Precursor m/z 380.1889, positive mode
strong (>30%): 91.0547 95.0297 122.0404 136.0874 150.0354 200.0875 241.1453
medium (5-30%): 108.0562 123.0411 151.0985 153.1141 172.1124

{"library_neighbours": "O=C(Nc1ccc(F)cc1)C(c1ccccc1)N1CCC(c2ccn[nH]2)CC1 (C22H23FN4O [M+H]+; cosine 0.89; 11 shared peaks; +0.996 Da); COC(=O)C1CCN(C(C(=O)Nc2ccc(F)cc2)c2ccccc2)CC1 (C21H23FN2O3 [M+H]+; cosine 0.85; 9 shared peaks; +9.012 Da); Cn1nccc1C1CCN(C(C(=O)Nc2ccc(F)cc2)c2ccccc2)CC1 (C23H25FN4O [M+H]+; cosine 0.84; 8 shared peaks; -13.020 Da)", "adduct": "[M+H]+", "formula": "C21H22FN5O", "precursor_ion": "C21H23FN5O+", "smiles": "O=C(Nc1ccc(F)cc1)C(c1ccccc1)N1CCC(c2nnc[nH]2)CC1", "instrument": "Bruker timsTOF Pro 2", "collision_energy": "60 eV", "ccs": "195.5"}
